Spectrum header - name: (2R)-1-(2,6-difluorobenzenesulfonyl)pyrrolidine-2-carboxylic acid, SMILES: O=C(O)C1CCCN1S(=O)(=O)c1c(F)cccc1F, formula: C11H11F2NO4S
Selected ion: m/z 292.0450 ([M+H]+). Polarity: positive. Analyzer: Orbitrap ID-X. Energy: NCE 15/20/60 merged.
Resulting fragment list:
101.019   6
129.014   25
131.030   5
141.026   36
147.025   10
176.982   17 = C6H3F2O2S+
246.039   100 = C10H10F2NO2S+
